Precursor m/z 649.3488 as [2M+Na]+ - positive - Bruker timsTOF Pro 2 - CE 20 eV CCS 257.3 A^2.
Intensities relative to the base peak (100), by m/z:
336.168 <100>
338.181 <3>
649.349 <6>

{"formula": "C18H23N3O2", "fragments": "336.168 C18H23N3NaO2+"}
